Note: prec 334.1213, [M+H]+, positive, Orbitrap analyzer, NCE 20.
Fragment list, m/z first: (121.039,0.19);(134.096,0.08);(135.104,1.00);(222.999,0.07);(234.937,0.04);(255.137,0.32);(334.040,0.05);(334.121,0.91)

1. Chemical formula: C16H19N3O3S
2. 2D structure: Cc1ccc(C)c(N(CC(=O)Nc2cccnc2)S(C)(=O)=O)c1
